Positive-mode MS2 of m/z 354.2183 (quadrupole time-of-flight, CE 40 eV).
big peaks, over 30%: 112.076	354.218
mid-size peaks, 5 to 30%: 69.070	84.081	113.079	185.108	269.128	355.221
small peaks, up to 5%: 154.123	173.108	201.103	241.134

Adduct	[M+H]+
Neutral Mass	353.2103
Precursor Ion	C21H28N3O2+
Diagnostic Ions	84.081 = tetrahydropyridinium (piperidine type)
Formula	C21H27N3O2
Rdbe	10
Smiles	Cc1nn(-c2ccccc2)c(C)c1C1OCCC1C(=O)N1CCCCC1
